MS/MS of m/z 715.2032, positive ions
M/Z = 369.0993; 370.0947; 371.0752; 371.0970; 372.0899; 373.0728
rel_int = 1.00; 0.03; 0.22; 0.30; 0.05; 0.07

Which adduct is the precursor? [2M+Na]+. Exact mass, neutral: 346.1084. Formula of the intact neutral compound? C18H19ClN2O3. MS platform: Bruker timsTOF Pro 2. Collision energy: stepped 20/40/60 eV. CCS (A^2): 251.6.
